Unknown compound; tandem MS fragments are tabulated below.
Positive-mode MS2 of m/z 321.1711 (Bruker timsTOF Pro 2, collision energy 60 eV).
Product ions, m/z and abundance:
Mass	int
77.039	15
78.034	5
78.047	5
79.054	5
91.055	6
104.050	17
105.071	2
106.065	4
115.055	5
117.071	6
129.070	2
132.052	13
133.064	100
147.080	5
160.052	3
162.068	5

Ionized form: [M+H]+. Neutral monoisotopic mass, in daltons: 320.1637. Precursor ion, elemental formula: C19H21N4O+. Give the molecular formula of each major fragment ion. 117.071 C9H9+, 91.055 C7H7+, 77.039 C6H5+. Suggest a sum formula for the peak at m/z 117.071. C9H9+. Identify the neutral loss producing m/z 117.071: C10H12N4O. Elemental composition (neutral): C19H20N4O. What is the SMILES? C1Cc2ccccc2CCN(C(=O)c2ccc3nnn(C)c3c2)C1. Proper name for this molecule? 3-(1-methyl-1H-1,2,3-benzotriazole-6-carbonyl)-1,2,3,4,5,6-hexahydro-3-benzazocine.
